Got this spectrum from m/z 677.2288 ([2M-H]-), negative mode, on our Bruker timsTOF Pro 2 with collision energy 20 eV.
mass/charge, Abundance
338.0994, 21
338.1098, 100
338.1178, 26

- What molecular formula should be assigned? C16H16F3N3O2
